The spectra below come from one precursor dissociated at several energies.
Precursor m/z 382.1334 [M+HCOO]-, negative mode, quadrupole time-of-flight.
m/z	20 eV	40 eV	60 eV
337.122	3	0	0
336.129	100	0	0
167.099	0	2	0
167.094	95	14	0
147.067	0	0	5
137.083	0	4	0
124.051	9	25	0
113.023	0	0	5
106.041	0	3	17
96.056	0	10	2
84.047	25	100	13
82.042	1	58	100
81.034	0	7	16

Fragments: 336.129 C15H16F2N5O2-; 167.094 C7H11N4O-; 124.051 C5H6N3O-; 106.041 C5H4N3-; 96.056 C4H6N3-; 84.047 C4H6NO-
Formula: C15H17F2N5O2
Smiles: Cn1cnnc1C1CN(C(=O)NCc2ccc(F)c(F)c2)CCO1
